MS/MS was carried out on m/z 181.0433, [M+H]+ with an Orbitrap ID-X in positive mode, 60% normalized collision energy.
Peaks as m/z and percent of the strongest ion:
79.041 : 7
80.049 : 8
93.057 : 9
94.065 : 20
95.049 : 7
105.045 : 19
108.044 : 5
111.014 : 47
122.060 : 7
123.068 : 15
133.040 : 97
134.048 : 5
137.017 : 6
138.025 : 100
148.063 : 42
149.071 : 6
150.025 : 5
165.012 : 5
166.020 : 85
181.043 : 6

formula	C8H8N2OS
smiles	COc1ccc2[nH]c(=S)[nH]c2c1
